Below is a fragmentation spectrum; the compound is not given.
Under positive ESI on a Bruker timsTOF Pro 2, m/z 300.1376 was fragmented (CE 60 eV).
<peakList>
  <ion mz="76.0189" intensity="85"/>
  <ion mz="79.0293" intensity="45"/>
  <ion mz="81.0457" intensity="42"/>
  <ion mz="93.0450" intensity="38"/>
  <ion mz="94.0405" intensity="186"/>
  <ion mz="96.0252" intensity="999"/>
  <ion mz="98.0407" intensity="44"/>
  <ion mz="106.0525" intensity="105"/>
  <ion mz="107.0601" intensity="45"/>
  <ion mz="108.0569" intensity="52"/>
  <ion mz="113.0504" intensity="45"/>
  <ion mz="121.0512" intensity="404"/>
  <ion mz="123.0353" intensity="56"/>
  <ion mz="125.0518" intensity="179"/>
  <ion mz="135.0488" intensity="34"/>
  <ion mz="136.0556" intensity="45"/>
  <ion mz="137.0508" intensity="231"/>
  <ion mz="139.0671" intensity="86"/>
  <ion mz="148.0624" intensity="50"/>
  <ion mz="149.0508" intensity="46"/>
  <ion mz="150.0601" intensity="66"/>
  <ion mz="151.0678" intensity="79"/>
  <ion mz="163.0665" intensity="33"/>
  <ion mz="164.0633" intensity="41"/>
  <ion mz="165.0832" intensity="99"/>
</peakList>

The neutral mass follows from [M+H]+ as 300.1376 - 1.0073 = 299.1303 Da.
There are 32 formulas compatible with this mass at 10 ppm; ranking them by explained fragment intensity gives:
C11H15F2N7O -1.0 ppm, 100%
C14H14FN7 +2.8 ppm, 100%
C13H19ClFN5 -3.3 ppm, 100%
Tied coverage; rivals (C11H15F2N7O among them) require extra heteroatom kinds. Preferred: C14H14FN7, +2.8 ppm, RDBE 11.
Given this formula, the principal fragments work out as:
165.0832 C9H10FN2+, loss of C5H5N5
139.0671 C7H8FN2+, loss of C7H7N5
137.0508 C7H6FN2+, loss of C7H9N5
125.0518 C6H6FN2+, loss of C8H9N5
121.0512 C5H5N4+, loss of C9H10FN3
96.0252 C5H3FN+, loss of C9H12N6
76.0189 C5H2N+, loss of C9H13FN6
Candidate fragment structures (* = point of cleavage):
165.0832 *CCN(CC*)c1ccc(F)cn1
121.0512 *c1ccc2nncn2n1
96.0252 *c1ccc(F)cn1
76.0189 *c1ccc(*)nc1
The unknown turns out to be 1-(5-fluoropyridin-2-yl)-4-{[1,2,4]triazolo[4,3-b]pyridazin-6-yl}piperazine; its formula is C14H14FN7 and its SMILES is Fc1ccc(N2CCN(c3ccc4nncn4n3)CC2)nc1.
